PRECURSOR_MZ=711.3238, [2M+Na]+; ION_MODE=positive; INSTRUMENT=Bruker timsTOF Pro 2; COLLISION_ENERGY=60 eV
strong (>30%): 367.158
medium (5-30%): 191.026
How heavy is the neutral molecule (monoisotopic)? 344.1671. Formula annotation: C18H24N4OS. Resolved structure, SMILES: Cc1cnc(CCNC(=O)N2CCN(c3ccccc3C)CC2)s1.
